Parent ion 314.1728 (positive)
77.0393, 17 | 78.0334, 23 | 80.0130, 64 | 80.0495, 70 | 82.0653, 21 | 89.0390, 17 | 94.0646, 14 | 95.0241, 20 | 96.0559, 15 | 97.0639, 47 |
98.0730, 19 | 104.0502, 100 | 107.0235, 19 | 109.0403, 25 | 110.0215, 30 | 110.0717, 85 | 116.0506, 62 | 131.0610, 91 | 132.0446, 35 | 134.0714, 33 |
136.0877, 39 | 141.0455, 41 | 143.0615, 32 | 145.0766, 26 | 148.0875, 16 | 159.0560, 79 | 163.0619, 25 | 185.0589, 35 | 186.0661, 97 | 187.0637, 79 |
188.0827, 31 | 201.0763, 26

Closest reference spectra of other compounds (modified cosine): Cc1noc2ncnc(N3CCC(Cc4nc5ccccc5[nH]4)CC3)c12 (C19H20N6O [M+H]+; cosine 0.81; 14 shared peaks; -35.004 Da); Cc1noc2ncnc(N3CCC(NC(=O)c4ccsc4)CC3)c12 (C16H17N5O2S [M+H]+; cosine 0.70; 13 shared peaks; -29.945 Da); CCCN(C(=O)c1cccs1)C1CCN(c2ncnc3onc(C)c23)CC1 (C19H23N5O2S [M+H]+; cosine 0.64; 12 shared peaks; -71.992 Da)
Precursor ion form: [M+H]+
Based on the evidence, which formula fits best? C15H19N7O
What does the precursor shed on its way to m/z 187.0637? C6H13N3
Inferred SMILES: Cc1noc2ncnc(N3CCC(Cc4nncn4C)CC3)c12
Instrument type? Bruker timsTOF Pro 2
Collision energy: 60 eV
CCS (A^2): 167.2
